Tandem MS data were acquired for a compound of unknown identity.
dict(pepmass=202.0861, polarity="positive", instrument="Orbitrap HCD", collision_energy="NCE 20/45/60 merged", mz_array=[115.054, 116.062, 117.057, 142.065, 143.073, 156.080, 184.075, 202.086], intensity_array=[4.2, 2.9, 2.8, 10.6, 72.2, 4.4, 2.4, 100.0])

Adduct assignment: [M+H]+. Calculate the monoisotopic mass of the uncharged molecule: 201.0790. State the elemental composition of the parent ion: C12H12NO2+. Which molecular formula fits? C12H11NO2. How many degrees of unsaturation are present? 8. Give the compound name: 3-(QUINOLIN-3-YL)PROPANOIC ACID. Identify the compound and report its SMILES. C(CC(=O)O)c1cnc2ccccc2c1.
